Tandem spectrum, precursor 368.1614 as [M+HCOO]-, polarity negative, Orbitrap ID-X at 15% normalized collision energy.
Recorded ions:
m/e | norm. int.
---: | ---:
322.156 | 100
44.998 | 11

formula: C19H21N3O2
groups: amide; urea; benzene ring
smiles: CC1(C)CN(C(=O)Nc2cccc(C(N)=O)c2)C1c1ccccc1
